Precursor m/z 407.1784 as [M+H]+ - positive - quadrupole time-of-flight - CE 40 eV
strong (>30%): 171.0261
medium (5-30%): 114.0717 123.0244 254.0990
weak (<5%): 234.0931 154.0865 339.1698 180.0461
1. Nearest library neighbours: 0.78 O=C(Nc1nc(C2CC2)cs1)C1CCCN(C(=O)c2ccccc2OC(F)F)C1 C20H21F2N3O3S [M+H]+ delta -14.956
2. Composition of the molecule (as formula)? C21H24F2N2O4
3. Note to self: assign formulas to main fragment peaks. 254.0990 C13H14F2NO2+, 171.0261 C8H5F2O2+, 123.0244 C7H4FO+
4. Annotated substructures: amide; methoxy; aniline nitrogen; benzene ring; piperidine
5. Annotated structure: COc1cc(NC2CCCN(C(=O)c3ccccc3OC(F)F)C2)cc(OC)c1
